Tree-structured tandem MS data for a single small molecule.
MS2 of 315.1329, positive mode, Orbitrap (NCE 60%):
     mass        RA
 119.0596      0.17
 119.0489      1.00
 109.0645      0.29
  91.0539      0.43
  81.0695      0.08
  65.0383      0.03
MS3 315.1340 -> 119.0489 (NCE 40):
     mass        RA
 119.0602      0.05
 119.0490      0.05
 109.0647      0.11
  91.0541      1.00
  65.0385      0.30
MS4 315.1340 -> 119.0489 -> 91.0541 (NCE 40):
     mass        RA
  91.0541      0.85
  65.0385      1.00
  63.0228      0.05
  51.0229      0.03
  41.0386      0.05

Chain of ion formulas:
C17H19N2O4+ -(C9H12N2O3)-> C8H7O+ -(CO)-> C7H7+
Adduct: [M+H]+
Formula: C17H18N2O4
Smiles: Cc1ccc(C(=O)N2CCC(c3ocnc3C(=O)O)CC2)cc1
